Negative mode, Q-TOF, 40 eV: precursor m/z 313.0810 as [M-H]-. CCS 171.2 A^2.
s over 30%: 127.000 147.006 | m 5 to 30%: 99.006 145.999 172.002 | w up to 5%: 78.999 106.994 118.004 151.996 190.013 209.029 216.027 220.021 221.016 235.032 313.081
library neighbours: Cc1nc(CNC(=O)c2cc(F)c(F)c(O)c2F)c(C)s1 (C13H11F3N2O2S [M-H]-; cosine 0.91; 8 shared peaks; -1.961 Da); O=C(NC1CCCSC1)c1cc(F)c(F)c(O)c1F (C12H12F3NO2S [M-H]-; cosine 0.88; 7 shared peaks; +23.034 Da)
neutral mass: 314.0878
formula: C14H13F3N2O3
groups: amide, phenol, benzene ring, aryl fluoride
smiles: c1(C)noc(C)c1C(C)NC(=O)c1cc(F)c(F)c(O)c1F
